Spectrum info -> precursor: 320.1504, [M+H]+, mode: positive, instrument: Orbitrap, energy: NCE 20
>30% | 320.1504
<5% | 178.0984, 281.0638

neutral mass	319.1433
candidate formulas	C18H17N5O (-0.6 ppm), C9H23ClFN5O4 (+2.7 ppm), C15H23F2NO2S (+4.3 ppm); 17 CHNOPSFCl formulas within 5 ppm
formula	C18H17N5O
smiles	Cc1cc(N=CN2CCOCC2)n2c(nc3ccccc32)c1C#N
